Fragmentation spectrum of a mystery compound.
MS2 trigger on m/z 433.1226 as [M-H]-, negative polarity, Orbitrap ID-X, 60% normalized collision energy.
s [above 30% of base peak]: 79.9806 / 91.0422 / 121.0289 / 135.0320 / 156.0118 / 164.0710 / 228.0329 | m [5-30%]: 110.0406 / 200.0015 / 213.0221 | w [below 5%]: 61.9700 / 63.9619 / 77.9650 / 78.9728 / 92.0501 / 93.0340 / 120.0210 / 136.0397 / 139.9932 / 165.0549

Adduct [M-H]- -> M = 433.1226 + 1.0073 = 434.1299 Da
Exam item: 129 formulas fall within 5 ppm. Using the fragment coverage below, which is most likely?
C14H20F2N8O4S +0.6 ppm, 100%
C15H24FN6O4PS -0.6 ppm, 100%
C10H25ClFN10O2PS +1.4 ppm, 99%
C21H23FN2O5S -3.0 ppm, 100%
C21H23FN2O5S and C14H20F2N8O4S tie on the fragments. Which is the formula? C21H23FN2O5S (-3.0 ppm, RDBE 11).
Fragment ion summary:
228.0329 C9H10NO4S-, loss of C12H12FNO
213.0221 C9H9O4S-, loss of C12H13FN2O
200.0015 C7H6NO4S-, loss of C14H16FNO
156.0118 C6H6NO2S-, loss of C15H16FNO3
121.0289 C7H5O2-, loss of C14H17FN2O3S
110.0406 C6H5FN-, loss of C15H17NO5S
91.0422 C6H5N-, loss of C15H17FNO5S
79.9806 H2NO2S-, loss of C21H20FNO3
61.9700 NOS-, loss of C21H22FNO4
Interpreted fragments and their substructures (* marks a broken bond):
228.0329 *N(*)S(=O)(=O)c1cccc(C(=O)OCC)c1
213.0221 *S(=O)(=O)c1cccc(C(=O)OCC)c1
121.0289 *OC(=O)c1cccc(*)c1
110.0406 *Nc1ccc(F)cc1
The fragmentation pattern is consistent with c1ccc(C(=O)OCC)cc1S(=O)(=O)N1CCC(C(=O)Nc2ccc(F)cc2)CC1, formula C21H23FN2O5S.
